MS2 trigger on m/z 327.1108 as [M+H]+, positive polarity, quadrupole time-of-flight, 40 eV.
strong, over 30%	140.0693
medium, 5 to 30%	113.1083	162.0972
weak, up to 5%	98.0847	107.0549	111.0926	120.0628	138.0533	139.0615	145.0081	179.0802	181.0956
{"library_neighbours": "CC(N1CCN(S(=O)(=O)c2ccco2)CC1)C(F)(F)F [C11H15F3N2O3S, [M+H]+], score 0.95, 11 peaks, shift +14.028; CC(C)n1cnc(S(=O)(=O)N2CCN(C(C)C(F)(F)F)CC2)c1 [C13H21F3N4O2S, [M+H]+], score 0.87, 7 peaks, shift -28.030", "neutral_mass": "326.1024", "candidate_formulas": "C11H17F3N4O2S (+3.3 ppm), C13H23FO4S2 (+4.1 ppm), C16H22O3S2 (+7.6 ppm); 63 CHNOPSFCl formulas within 10 ppm", "formula": "C11H17F3N4O2S", "precursor_ion": "C11H18F3N4O2S+", "groups": "tertiary amine; sulfonamide; piperazine; pyrazole; trifluoromethyl", "name": "1-[(1-methyl-1H-pyrazol-5-yl)sulfonyl]-4-(1,1,1-trifluoropropan-2-yl)piperazine", "smiles": "N1(C(C)C(F)(F)F)CCN(S(=O)(=O)c2ccnn2C)CC1"}
